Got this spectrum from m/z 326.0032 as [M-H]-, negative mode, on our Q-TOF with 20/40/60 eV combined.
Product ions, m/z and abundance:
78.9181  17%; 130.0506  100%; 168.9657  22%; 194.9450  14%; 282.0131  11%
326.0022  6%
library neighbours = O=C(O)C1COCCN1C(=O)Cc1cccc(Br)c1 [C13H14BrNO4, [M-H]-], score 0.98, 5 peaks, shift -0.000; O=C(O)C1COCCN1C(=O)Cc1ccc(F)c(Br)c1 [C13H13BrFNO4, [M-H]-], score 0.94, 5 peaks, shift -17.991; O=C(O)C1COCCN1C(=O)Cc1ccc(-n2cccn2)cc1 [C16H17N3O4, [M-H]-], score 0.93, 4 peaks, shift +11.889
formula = C13H14BrNO4
precursor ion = C13H13BrNO4-
smiles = O=C(O)C1COCCN1C(=O)Cc1ccccc1Br
name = 4-[2-(2-bromophenyl)acetyl]morpholine-3-carboxylic acid
